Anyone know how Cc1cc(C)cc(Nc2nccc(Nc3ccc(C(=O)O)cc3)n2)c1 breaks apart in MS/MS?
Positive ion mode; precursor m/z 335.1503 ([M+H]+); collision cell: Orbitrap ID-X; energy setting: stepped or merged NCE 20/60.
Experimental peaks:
335.1500 | 1000 "C19H19N4O2+"
318.1238 | 54 "C19H16N3O2+"
274.1338 | 24 "C18H16N3+"
198.1026 | 35 "C12H12N3+"
189.0659 | 395
183.0792 | 28 "C11H9N3+"
182.0840 | 22 "C12H10N2+"
172.0394 | 24
162.0550 | 117
147.0917 | 41
145.0760 | 25
130.0651 | 24
118.0651 | 21 "C8H8N+"
105.0698 | 25 "C8H9+"
65.0385 | 22
